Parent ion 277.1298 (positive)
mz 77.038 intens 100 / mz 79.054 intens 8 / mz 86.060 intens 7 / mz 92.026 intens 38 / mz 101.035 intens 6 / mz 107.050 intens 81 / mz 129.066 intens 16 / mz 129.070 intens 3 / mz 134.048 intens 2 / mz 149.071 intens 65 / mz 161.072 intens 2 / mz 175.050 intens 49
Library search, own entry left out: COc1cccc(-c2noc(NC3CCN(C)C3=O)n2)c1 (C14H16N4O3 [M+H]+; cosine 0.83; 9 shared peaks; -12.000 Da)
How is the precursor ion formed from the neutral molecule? [M+H]+
Neutral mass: 276.1222
What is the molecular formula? C13H16N4O3
Suggested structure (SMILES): COc1cccc(-c2noc(NCC(=O)NCC)n2)c1
Which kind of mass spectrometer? Bruker timsTOF Pro 2
Collision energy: 40 eV
CCS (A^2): 166.6
